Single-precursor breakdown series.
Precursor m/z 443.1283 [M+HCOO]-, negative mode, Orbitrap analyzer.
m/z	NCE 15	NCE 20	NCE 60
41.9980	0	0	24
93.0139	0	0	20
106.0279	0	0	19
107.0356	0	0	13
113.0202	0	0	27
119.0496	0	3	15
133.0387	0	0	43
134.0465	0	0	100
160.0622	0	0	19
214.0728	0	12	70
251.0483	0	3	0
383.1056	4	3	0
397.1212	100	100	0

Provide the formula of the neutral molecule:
C19H16F2N6O2
Resolved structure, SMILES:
O=C(NCCn1ncc2c(NCc3ccco3)ncnc21)c1ccc(F)cc1F
